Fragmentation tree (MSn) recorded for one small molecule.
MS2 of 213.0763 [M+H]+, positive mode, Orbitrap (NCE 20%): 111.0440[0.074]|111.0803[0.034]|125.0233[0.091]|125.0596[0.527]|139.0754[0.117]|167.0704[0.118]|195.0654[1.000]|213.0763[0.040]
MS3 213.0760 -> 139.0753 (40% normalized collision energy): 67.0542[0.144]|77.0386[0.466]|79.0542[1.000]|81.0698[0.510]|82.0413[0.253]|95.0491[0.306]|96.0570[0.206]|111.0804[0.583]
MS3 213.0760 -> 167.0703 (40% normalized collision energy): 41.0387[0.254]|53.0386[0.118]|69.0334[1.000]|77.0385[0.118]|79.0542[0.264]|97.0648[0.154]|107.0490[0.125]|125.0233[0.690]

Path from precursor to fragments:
C10H13O5+ -(C2H2O3)-> C8H11O2+
C10H13O5+ -(CH2O2)-> C9H11O3+
- Which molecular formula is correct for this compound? C10H12O5
- What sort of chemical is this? Organoheterocyclic compounds > Pyrans > Pyranones and derivatives
- Propose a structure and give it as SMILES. c1(C(C)CC(=O)O)cc(OC)cc(=O)o1
